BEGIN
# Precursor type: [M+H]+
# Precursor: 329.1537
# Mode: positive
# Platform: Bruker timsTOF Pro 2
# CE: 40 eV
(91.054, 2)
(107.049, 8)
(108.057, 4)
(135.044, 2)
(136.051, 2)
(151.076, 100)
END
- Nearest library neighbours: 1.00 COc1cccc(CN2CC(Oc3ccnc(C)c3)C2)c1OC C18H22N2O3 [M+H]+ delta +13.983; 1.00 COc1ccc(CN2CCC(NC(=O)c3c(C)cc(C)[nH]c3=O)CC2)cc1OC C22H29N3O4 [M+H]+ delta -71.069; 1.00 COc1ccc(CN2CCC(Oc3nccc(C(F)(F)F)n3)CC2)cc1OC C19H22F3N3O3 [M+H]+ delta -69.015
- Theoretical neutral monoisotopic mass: 328.1457
- Elemental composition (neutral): C15H24N2O4S
- Give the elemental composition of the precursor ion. C15H25N2O4S+
- Annotated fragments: 151.076 C9H11O2+; 108.057 C7H8O+; 107.049 C7H7O+
- What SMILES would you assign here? CNS(=O)(=O)C1CCCN(Cc2ccc(OC)c(OC)c2)C1
- Identity: 1-[(3,4-dimethoxyphenyl)methyl]-N-methylpiperidine-3-sulfonamide
